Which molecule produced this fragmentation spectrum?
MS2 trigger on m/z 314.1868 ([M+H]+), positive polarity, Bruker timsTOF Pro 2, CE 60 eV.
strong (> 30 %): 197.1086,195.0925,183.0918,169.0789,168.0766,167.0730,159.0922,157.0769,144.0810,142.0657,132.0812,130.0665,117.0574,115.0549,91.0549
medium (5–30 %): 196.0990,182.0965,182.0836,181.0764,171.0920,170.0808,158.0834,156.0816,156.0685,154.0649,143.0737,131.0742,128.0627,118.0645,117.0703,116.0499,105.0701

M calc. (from [M+H]+): 314.1868 - 1.0073 = 313.1795 Da
26 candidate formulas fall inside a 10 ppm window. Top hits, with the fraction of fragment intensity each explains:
C9H25FN7O2P +1.2 ppm, 70%
C18H23N3O2 +1.6 ppm, 92%
C11H20FN9O +6.5 ppm, 89%
C18H23N3O2 explains the most fragment signal, so it is taken as the formula (+1.6 ppm, 9 rings plus double bonds).
Fragment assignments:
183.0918 C12H11N2+, loss of C6H13NO2
167.0730 C12H9N+, loss of C6H15N2O2
159.0922 C10H11N2+, loss of C8H13NO2
157.0769 C10H9N2+, loss of C8H15NO2
91.0549 C7H7+, loss of C11H17N3O2
These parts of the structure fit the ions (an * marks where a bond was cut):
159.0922 *c1ccnn1-c1ccccc1C
157.0769 *c1ccnn1-c1ccccc1C
91.0549 *c1ccccc1C
Output: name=(2S,3S)-2-[1-(2-methylphenyl)-1H-pyrazol-5-yl]-N-(propan-2-yl)oxolane-3-carboxamide; formula=C18H23N3O2; smiles=Cc1ccccc1-n1nccc1C1OCCC1C(=O)NC(C)C
